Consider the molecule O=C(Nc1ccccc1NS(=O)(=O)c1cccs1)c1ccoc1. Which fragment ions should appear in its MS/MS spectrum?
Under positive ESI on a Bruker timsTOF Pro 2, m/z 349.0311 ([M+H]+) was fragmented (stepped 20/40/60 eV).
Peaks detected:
strong (>30%): 95.0132 [C5H3O2+]
medium (5-30%): 185.0713 [C11H9N2O+] 202.0742 [C11H10N2O2+]
weak (<5%): 70.0656 163.0544 201.0668 [C11H9N2O2+]
